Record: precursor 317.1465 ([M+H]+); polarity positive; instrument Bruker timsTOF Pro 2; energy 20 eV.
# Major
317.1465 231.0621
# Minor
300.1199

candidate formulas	C18H18F2N2O (+1.6 ppm), C17H23ClF2O (-4.2 ppm), C12H20F4N2O3 (-5.6 ppm), C9H24N4O6S (-7.7 ppm), C15H22F2N2OS (-9.1 ppm); 42 CHNOPSFCl formulas within 10 ppm
formula	C18H18F2N2O
fragments	231.0621 C14H9F2O+
name	(3R)-1-{2,4'-difluoro-2'-methyl-[1,1'-biphenyl]-4-carbonyl}pyrrolidin-3-amine
smiles	Cc1cc(F)ccc1-c1ccc(C(=O)N2CCC(N)C2)cc1F
